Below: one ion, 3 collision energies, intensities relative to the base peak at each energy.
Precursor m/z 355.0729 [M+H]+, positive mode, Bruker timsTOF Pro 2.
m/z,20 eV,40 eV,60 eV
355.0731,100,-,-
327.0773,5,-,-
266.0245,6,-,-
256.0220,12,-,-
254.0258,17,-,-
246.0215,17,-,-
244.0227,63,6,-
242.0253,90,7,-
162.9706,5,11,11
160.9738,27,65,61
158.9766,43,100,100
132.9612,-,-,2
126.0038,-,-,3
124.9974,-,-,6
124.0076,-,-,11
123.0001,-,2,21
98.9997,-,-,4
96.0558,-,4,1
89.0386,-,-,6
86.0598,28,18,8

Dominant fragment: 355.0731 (C15H17Cl2N4O2+) at low energy, 158.9766 (C7H5Cl2+) at high energy.
Assign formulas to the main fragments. 254.0258 C11H10Cl2N3+; 242.0253 C10H10Cl2N3+; 158.9766 C7H5Cl2+; 124.0076 C7H5Cl+; 123.0001 C7H4Cl+; 86.0598 C4H8NO+
Formula: C15H16Cl2N4O2
Structural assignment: O=C(Nc1ccnn1Cc1ccc(Cl)cc1Cl)C1CNCCO1
